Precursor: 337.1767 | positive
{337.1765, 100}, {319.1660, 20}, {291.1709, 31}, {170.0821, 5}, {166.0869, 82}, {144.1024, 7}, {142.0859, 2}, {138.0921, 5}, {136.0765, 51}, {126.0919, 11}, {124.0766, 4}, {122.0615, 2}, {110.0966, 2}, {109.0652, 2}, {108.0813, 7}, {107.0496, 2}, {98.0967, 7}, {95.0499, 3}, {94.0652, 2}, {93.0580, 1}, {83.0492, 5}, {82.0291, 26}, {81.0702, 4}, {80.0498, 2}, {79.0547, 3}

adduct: [M+H]+
candidate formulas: C10H24N8O3S (+0.6 ppm), C14H25FN2O6 (-0.7 ppm), C17H24N2O5 (+2.7 ppm), C11H25N6O4P (+5.8 ppm); 39 CHNOPSFCl formulas within 10 ppm
formula: C17H24N2O5
neutral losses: H2O (water) to 319.1660, CH2O2 (formic acid (or H2O + CO)) to 291.1709
rdbe: 7
smiles: O=C(N1CCC(C(=O)O)C(C)C1)C1(c2cc(C)no2)CCOCC1
instrument: Bruker timsTOF Pro 2
collision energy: stepped 20/40/60 eV
ccs: 173.7
